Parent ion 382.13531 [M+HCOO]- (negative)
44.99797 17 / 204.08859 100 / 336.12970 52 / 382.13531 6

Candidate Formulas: C17H24ClN3S (-2.5 ppm), C14H27NO4S2 (-3.1 ppm), C14H19N5O5 (-4.5 ppm), C10H15F4N9 (-4.6 ppm); 25 CHNOPSFCl formulas within 5 ppm
Formula: C14H19N5O5
Fragments: 336.12970 C14H18N5O5-; 204.08859 C9H10N5O-
Neutral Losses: CH2O2 (formic acid from the adduct) to 336.12970
Groups: alcohol, imidazole, pyrimidine
Smiles: OCC1OC(n2cnc3c(NC4CCOC4)ncnc32)C(O)C1O
Name: Tecadenoson
Instrument: Orbitrap ID-X
Collision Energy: 15% (normalized)
